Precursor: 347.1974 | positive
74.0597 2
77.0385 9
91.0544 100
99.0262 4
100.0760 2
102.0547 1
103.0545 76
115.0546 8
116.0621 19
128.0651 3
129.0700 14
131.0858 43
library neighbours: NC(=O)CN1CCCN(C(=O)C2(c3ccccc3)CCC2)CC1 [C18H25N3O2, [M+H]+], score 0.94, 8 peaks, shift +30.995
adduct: [M+H]+
neutral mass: 346.1893
formula: C19H26N2O4
precursor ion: C19H27N2O4+
fragments: 131.0858 C10H11+; 103.0545 C8H7+; 91.0544 C7H7+
rdbe: 8
smiles: CN(CC(=O)O)CC1CN(C(=O)C2(c3ccccc3)CCC2)CCO1
name: 2-[methyl({[4-(1-phenylcyclobutanecarbonyl)morpholin-2-yl]methyl})amino]acetic acid
instrument: Bruker timsTOF Pro 2
collision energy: 60 eV
ccs: 177.8
